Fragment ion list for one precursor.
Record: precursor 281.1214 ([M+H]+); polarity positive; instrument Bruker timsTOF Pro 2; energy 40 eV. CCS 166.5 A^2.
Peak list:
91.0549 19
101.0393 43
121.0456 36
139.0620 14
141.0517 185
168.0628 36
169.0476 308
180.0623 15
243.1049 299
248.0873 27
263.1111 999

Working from [M+H]+: M = 281.1214 - 1.0073 = 280.1141 Da.
10 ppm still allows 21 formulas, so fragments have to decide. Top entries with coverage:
C8H20N6OS2 +0.4 ppm, 79%
C13H14F2N4O +2.0 ppm, 85%
C8H17FN6O2S +8.4 ppm, 80%
Result: C13H14F2N4O explains the most MS/MS signal at +2.0 ppm, RDBE 8.
The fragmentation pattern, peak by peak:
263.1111 C13H13F2N4+, loss of water (H2O)
169.0476 C9H7F2O+, loss of C4H8N4
168.0628 C9H8F2N+, loss of C4H7N3O
141.0517 C8H7F2+, loss of C5H8N4O
Fragment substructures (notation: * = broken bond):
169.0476 *C(=O)c1ccc(C(C)(F)F)cc1
141.0517 *c1ccc(C(C)(F)F)cc1
It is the C13H14F2N4O compound drawn as Cc1nc(NC(=O)c2ccc(C(C)(F)F)cc2)nn1C.
Closely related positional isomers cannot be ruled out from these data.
